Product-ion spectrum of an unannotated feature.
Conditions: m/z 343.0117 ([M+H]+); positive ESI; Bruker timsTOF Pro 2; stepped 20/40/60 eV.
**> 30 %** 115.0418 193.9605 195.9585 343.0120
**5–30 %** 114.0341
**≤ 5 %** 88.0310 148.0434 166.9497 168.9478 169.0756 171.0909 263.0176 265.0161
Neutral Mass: 342.0038
Precursor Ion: C13H16BrN2O2S+
Fragments: 193.9605 C8H5BrN+; 115.0418 C8H5N+; 114.0341 C8H4N+
Formula: C13H15BrN2O2S
Rdbe: 7
Groups: tertiary amine; nitrile; benzene ring; aryl bromide
Smiles: c1(C#N)ccc(Br)c(CN(C)C2CCS(=O)(=O)C2)c1
